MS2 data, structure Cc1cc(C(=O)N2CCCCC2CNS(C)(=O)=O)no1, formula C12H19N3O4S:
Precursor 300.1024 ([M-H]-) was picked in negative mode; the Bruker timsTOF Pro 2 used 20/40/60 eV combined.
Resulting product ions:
63.9632(2) [O2S-]
78.9744(3) [HNO2S-]
78.9866(10) [CH3O2S-]
82.0302(100) [C4H4NO-]
93.9966(8) [CH4NO2S-]
300.1028(33) [C12H18N3O4S-]
Ion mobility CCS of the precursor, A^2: 168.6
